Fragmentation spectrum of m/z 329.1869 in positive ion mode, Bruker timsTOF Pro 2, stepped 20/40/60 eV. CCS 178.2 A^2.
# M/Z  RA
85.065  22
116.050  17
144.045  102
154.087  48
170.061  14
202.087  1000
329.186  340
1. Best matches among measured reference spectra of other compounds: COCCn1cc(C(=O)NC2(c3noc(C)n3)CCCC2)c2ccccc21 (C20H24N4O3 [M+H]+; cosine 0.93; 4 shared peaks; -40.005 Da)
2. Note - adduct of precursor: [M+H]+
3. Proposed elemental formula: C19H24N2O3
4. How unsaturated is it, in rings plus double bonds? 9
5. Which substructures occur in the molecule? amide; methoxy; benzene ring; indole; morpholine
6. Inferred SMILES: COCCn1cc(C(=O)N2CCOC3CCCC32)c2ccccc21
